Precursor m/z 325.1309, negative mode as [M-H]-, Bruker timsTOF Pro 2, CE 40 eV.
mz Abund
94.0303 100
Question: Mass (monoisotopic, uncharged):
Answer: 326.1379
Question: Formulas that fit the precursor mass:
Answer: C17H18N4O3 (+0.9 ppm), C13H23FO8 (+1.5 ppm), C12H27ClN4S2 (+4.9 ppm), C10H23FN6OS2 (+7.0 ppm); 47 CHNOPSFCl formulas within 10 ppm
Question: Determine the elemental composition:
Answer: C17H18N4O3
Question: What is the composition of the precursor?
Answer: C17H17N4O3-
Question: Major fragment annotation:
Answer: 94.0303 C5H4NO-
Question: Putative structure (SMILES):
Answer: COC1CC(COc2cccnc2)N(C(=O)c2cc(C#N)c[nH]2)C1
